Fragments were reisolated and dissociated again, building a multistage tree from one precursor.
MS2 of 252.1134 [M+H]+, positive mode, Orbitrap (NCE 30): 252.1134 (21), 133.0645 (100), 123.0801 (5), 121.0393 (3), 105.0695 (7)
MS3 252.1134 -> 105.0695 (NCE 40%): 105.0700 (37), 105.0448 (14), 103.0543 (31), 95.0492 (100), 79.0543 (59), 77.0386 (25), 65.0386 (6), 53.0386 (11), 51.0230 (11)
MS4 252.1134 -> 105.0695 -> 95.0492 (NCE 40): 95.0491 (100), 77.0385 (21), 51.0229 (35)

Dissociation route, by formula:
C15H14N3O+ -(C7H5N3O)-> C8H9+
Assigned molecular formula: C15H13N3O
Connectivity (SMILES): Cc1ccc(C)c(-c2nc(-c3ccccn3)no2)c1
